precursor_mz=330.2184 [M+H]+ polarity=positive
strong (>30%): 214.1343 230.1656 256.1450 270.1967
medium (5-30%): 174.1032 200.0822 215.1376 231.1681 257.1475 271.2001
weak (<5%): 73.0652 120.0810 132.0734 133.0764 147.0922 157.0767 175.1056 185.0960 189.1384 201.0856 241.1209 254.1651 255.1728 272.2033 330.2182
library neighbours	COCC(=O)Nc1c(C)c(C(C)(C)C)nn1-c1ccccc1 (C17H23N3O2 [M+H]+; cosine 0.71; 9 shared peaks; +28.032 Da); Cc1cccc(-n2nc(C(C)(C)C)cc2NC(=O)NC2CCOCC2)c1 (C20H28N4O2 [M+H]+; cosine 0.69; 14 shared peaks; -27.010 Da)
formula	C19H27N3O2
precursor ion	C19H28N3O2+
smiles	CCC(OC)C(=O)Nc1cc(C(C)(C)C)nn1-c1ccccc1C
name	N-[3-tert-butyl-1-(2-methylphenyl)-1H-pyrazol-5-yl]-2-methoxybutanamide
instrument	Bruker timsTOF Pro 2
collision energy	40 eV
ccs	183.8
